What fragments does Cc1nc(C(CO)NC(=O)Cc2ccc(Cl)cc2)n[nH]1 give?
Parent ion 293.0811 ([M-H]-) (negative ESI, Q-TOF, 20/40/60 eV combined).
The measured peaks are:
MZ	Rel. Int.	label
82.041	0.07	C3H4N3-
95.049	0.10
96.057	0.13	C4H6N3-
111.068	0.85	C4H7N4-
124.052	0.06	C5H6N3O-
141.079	1.00	C5H9N4O-
150.995	0.06	C8H4ClO-
227.095	0.02	C12H11N4O-
263.071	0.17	C12H12ClN4O-
293.082	0.13	C13H14ClN4O2-
Collision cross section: 172.9
